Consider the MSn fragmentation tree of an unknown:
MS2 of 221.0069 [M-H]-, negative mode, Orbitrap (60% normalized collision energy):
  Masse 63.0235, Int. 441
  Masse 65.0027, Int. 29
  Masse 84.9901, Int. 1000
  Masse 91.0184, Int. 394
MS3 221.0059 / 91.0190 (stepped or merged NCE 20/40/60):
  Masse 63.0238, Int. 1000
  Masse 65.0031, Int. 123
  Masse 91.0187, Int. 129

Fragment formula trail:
C8H4F3O4-, minus C2HF3O3 gives C6H3O-
Which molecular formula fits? C8H5F3O4
Enter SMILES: O=C(O)c1cc(O)cc(OC(F)(F)F)c1
What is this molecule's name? 3-hydroxy-5-(trifluoromethoxy)benzoic acid
